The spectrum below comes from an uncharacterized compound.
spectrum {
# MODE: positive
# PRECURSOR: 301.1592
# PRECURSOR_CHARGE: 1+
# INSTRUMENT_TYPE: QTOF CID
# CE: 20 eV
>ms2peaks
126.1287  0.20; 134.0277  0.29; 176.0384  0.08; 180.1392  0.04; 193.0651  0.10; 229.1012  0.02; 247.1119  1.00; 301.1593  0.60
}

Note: [M+H]+ assumed; M = 301.1592 - 1.0073 = 300.1519 Da.
formula_candidates=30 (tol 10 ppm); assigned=C14H24N2O3S; error=+3.9 ppm; rdbe=4
Working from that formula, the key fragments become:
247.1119 C10H19N2O3S+, loss of C4H6
180.1392 C11H18NO+, loss of C3H7NO2S
176.0384 C6H10NO3S+, loss of C8H15N
134.0277 C4H8NO2S+, loss of C10H17NO
126.1287 C8H16N+, loss of C6H9NO3S
Substructures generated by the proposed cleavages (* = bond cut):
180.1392 *CCC(=O)N(C1CCC1)C1CCC1
176.0384 *C(=O)CCN1CCCS1(=O)=O
134.0277 *CN1CCCS1(=O)=O
126.1287 *N(C1CCC1)C1CCC1
The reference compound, O=C(CCN1CCCS1(=O)=O)N(C1CCC1)C1CCC1, has the formula C14H24N2O3S.
